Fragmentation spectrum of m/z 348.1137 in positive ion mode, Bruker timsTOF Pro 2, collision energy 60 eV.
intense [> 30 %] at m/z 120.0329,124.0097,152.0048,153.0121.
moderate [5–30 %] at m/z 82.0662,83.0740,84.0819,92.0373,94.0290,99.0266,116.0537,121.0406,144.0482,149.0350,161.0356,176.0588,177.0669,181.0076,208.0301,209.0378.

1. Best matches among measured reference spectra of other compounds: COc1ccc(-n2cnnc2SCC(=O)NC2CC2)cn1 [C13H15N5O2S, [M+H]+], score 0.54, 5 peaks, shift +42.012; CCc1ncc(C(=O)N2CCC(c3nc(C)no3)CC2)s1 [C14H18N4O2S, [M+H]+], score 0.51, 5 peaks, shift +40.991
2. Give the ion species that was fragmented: [M+H]+
3. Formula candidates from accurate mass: C23H13N3O (+1.6 ppm), C15H14F5N3O (+2.1 ppm), C9H19F2N5O5S (-3.1 ppm), C15H17N5O3S (+3.5 ppm), C18H13F4N3 (+5.4 ppm); 81 CHNOPSFCl formulas within 10 ppm
4. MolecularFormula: C15H17N5O3S
5. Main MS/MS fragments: 152.0048 C4H2N5S+, 116.0537 C5H10NS+, 84.0819 C5H10N+
6. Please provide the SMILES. O=C1NCCCCC1Sc1nnnn1-c1ccc2c(c1)OCCO2
